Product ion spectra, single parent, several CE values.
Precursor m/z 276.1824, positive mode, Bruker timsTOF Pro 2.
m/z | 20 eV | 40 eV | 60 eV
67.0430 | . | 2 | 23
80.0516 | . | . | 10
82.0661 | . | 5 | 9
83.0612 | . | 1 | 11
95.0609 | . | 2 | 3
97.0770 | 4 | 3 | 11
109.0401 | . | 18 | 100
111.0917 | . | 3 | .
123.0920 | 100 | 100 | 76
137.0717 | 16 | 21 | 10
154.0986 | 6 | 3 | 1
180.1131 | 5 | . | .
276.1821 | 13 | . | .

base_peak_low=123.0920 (C7H11N2+); base_peak_high=109.0401 (C5H5N2O+)
{"adduct": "[M+H]+", "fragments": "137.0717 C7H9N2O+, 123.0920 C7H11N2+, 109.0401 C5H5N2O+, 97.0770 C5H9N2+, 83.0612 C4H7N2+", "formula": "C14H21N5O", "smiles": "c1(C)c(C(=O)NC(C)c2c(C)n[nH]c2C)cnn1CC", "name": "N-[1-(3,5-dimethyl-1H-pyrazol-4-yl)ethyl]-1-ethyl-5-methyl-1H-pyrazole-4-carboxamide"}
